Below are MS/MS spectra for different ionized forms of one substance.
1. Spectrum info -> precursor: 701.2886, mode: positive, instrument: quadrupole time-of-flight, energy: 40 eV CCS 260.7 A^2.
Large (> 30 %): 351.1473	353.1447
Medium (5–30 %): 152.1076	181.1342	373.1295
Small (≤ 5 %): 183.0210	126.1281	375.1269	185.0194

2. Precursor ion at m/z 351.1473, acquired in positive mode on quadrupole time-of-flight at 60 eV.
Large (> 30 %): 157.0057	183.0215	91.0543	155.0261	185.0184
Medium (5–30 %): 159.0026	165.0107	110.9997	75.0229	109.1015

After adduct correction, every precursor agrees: 350.1407 from 701.2886 as [2M+H]+, 350.1400 from 351.1473 as [M+H]+.
- Which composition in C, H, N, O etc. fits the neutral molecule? C18H23ClN2O3
- Identify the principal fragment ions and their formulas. from the [M+H]+ precursor, 183.0215 C9H8ClO2+; 165.0107 C9H6ClO+; 157.0057 C7H6ClO2+; 155.0261 C8H8ClO+; 91.0543 C7H7+
- Resolved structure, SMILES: C1COc2c(Cl)cc(CNC(=O)N3CCC4(CCCC4)C3)cc2O1
